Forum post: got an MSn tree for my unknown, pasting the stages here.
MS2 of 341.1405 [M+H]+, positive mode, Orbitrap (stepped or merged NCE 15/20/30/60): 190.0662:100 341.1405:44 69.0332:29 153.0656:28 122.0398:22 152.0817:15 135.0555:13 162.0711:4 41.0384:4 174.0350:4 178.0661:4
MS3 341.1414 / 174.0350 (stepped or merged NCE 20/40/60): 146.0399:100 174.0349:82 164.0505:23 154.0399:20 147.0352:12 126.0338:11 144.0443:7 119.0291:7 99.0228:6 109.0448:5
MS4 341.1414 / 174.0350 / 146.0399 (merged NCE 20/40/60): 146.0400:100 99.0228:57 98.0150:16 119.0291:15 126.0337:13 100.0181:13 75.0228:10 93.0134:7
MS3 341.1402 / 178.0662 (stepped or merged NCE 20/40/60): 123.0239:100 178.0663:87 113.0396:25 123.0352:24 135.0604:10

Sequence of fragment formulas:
C18H18FN4O2+, minus C8H13N3O gives C10H5FNO+, minus CO gives C9H5FN+
C18H18FN4O2+, minus C8H9N3O gives C10H9FNO+
- Top-ranked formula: C18H17FN4O2
- Proposed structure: O=C(NCCc1coc(-c2ccc(F)cc2)n1)c1n[nH]c2c1CCC2
